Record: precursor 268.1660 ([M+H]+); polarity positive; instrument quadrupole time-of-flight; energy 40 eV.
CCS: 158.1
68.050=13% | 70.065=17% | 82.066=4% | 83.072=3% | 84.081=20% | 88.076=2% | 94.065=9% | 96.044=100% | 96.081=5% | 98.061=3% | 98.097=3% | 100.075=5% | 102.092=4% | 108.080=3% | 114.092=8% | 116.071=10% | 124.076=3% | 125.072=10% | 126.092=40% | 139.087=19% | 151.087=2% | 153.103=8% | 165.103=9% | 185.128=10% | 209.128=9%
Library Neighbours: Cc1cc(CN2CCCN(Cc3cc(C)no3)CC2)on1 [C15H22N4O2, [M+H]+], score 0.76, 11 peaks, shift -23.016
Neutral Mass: 267.1583
Formula: C13H21N3O3
Fragments: 126.092 C7H12NO+; 96.044 C5H6NO+; 84.081 C5H10N+
Rdbe: 5
Smiles: CC(=O)NCC1CN(Cc2cc(C)no2)CCCO1
